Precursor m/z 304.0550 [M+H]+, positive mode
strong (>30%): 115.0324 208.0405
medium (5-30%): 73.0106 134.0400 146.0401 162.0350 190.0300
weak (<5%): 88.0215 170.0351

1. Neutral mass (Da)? 303.0478
2. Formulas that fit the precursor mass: C14H10FN3O2S (-0.2 ppm), C12H4F3N7 (-1.0 ppm), C11H11F2N3O3S (-3.9 ppm); 29 CHNOPSFCl formulas within 5 ppm
3. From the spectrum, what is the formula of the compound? C14H10FN3O2S
4. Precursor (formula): C14H11FN3O2S+
5. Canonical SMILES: Cc1cnc(NC(=O)c2c[nH]c3c(F)cccc3c2=O)s1
6. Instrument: Orbitrap ID-X
7. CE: NCE 60%
